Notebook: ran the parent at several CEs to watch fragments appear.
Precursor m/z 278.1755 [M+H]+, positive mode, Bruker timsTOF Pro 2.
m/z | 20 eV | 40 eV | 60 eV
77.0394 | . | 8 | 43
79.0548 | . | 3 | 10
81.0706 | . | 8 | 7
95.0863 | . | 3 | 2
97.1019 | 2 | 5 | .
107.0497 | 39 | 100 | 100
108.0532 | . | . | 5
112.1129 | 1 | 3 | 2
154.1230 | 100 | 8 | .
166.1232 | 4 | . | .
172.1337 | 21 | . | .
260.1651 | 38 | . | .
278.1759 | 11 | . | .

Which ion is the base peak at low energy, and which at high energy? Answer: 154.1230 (C9H16NO+) and 107.0497 (C7H7O+), respectively.
formula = C16H23NO3
smiles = CN(Cc1ccc(O)cc1)C(=O)CC1CCCCC1O
name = 2-[(1S,2R)-2-hydroxycyclohexyl]-N-[(4-hydroxyphenyl)methyl]-N-methylacetamide
